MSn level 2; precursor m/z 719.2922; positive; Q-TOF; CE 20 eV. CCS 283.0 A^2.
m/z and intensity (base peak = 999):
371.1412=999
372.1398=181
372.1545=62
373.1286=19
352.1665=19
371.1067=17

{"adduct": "[2M+Na]+", "formula": "C18H24N2O3S"}
